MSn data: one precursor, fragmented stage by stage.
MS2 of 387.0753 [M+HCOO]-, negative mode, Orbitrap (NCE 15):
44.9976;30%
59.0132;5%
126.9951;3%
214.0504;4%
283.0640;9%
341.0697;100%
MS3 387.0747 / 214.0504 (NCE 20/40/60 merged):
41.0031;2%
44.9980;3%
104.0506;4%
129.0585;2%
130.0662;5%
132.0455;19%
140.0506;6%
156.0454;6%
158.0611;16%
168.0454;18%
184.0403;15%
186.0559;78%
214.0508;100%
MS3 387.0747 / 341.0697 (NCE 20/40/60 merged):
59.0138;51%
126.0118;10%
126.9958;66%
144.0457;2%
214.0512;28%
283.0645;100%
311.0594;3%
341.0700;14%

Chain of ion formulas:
C19H16ClN2O5-, minus C7H8ClNO2 gives C12H8NO3-
C19H16ClN2O5-, minus CH2O2 gives C18H14ClN2O3-
1. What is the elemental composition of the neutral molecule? C18H15ClN2O3
2. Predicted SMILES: O=C(COc1ccc(Cl)cc1)NCc1cncc(-c2ccco2)c1
